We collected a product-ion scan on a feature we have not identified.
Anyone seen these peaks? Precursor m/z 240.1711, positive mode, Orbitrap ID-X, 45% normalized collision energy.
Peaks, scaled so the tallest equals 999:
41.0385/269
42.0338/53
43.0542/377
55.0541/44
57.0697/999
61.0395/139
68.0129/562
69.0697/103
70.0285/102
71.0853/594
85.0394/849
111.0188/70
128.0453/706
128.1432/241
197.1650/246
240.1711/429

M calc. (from [M+H]+): 240.1711 - 1.0073 = 239.1638 Da
2 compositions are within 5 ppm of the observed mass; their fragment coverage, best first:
C12H21N3O2 +1.9 ppm, 100%
C9H22FN3O3 -2.9 ppm, 44%
Record: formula C12H21N3O2; mass accuracy +1.9 ppm; RDBE 4; chosen by fragment support.
Candidate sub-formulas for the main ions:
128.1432 C8H18N+, loss of C4H4N2O2
128.0453 C4H6N3O2+, loss of C8H16
85.0394 C3H5N2O+, loss of C9H17NO
71.0853 C5H11+, loss of C7H11N3O2
57.0697 C4H9+, loss of C8H13N3O2; butyl cation
43.0542 C3H7+, loss of C9H15N3O2
41.0385 C3H5+, loss of C9H17N3O2
Annotation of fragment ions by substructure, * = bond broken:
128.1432 *NCCCCCCCC
128.0453 *Nc1cc(=O)[nH]c(=O)[nH]1
71.0853 *CCCCC
57.0697 *CCCC
Everything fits CCCCCCCCNc1cc(=O)[nH]c(=O)[nH]1, a C12H21N3O2 molecule.
